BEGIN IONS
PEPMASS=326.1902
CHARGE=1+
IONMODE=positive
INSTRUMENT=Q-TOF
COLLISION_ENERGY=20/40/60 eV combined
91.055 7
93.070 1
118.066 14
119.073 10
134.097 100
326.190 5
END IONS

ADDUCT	[M+H]+
NEUTRAL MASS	325.1824
PRECURSOR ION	C16H28N3O2S+
FRAGMENTS	134.097 C9H12N+, 119.073 C8H9N+, 118.066 C8H8N+
DIAGNOSTIC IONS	91.055 = benzyl/tropylium
FORMULA	C16H27N3O2S
RDBE	5
GROUPS	tertiary amine; aniline nitrogen; sulfonamide; benzene ring; piperidine
SMILES	CN(C)c1ccccc1CN1CCC(N(C)S(C)(=O)=O)CC1
